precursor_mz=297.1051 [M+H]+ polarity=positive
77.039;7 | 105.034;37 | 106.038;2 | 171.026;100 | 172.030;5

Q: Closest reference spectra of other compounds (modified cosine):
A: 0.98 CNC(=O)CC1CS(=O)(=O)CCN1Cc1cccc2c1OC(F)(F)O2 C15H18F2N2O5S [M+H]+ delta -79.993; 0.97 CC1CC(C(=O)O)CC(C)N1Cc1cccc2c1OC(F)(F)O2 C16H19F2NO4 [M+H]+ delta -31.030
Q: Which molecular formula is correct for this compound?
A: C14H14F2N2O3
Q: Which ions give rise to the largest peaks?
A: 171.026 C8H5F2O2+
Q: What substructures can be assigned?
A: alcohol; tertiary amine; nitrile; benzene ring; pyrrolidine
Q: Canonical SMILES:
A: N1(Cc2cccc3c2OC(F)(F)O3)CCC(O)(CC#N)C1
Q: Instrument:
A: Bruker timsTOF Pro 2
Q: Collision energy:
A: 40 eV
Q: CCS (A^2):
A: 163.9
